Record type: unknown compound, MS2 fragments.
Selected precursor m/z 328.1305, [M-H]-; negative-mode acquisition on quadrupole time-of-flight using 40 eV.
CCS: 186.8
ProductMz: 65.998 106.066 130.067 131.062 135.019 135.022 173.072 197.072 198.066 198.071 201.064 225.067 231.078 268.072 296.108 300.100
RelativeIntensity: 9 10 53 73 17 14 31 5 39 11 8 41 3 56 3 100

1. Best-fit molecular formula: C17H19N3O4
2. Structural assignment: COC(=O)C1(NC(=O)c2cc(=O)n(-c3ccc(C)cc3)[nH]2)CCC1
